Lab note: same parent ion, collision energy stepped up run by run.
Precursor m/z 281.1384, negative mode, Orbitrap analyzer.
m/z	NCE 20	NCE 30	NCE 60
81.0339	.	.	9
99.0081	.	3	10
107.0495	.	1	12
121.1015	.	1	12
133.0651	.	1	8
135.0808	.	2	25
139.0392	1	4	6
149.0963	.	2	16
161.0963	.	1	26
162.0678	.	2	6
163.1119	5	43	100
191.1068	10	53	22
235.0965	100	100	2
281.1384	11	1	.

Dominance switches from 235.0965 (C13H15O4-) to 163.1119 (C11H15O-) across the collision energy range.
Give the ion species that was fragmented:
[M-H]-
Which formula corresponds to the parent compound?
C15H22O5
In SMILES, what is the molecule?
CCOC(=O)C1C2CCC(=O)C2CC(CC)C1C(=O)O
